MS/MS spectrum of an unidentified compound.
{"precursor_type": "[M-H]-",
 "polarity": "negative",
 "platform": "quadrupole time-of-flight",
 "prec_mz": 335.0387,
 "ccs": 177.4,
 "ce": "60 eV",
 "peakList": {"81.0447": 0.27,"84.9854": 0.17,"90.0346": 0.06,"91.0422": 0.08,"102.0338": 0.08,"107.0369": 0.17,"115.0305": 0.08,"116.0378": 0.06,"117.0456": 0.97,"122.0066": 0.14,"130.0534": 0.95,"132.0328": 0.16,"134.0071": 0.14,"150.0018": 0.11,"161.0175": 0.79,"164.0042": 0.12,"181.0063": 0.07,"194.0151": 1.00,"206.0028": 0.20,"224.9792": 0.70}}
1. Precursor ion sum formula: C12H11N6O2S2-
2. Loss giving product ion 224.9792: C4H6N4
3. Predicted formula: C12H12N6O2S2
4. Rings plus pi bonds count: 10
5. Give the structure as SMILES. C=CCn1nnnc1SCC1=Nc2ccccc2S(=O)(=O)N1
6. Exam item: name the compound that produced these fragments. 3-({[1-(prop-2-en-1-yl)-1H-1,2,3,4-tetrazol-5-yl]sulfanyl}methyl)-2H-1lambda6,2,4-benzothiadiazine-1,1-dione
